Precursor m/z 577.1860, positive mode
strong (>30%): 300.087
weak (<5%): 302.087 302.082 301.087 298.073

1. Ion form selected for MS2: [2M+Na]+
2. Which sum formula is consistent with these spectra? C14H16ClN3O
3. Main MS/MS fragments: 300.087 C14H16ClN3NaO+
4. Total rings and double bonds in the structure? 8
5. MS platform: Bruker timsTOF Pro 2
6. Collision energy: 20 eV
7. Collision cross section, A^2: 234.8
